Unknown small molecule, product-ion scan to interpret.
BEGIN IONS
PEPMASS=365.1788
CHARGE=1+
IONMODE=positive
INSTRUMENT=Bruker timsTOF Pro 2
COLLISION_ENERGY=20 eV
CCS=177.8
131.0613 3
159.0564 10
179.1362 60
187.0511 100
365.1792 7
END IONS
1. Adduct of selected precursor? [M+H]+
2. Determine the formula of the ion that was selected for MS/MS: C18H23F2N4O2+
3. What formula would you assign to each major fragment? 187.0511 C10H7N2O2+, 179.1362 C8H17F2N2+
4. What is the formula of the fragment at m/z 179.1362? C8H17F2N2+
5. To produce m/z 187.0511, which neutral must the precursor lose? C8H16F2N2
6. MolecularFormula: C18H22F2N4O2
7. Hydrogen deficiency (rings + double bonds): 9
8. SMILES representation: CCC1CN(C(=O)Cn2c(=O)cnc3ccccc32)CCN1CC(F)F
